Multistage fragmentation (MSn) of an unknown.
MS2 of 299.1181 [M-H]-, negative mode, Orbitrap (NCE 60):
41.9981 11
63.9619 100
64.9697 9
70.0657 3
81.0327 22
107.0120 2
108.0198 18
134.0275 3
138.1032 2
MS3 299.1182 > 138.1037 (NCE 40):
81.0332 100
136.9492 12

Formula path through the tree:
C12H19N4O3S- -(C5H7NO3S)-> C7H12N3-
formula: C12H20N4O3S
smiles: CC(C)(C)n1cc(NC(=O)N2CCS(=O)(=O)CC2)cn1
